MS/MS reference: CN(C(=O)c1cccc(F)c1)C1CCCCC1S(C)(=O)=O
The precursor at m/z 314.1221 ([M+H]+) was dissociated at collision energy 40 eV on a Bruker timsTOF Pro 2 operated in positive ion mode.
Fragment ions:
+ 0-5%: 284.9962. ++ 5-30%: 112.0394, 129.0709. +++ 30-100%: 95.0292 [C6H4F+].
CCS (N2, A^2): 243.8
